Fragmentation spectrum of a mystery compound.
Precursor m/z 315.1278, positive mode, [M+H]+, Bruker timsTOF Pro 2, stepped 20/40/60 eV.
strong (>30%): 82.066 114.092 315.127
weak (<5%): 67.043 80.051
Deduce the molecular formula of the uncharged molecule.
C15H20ClFN2O2
SMILES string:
COC1CC(C(=O)NCCc2ccc(F)cc2Cl)N(C)C1
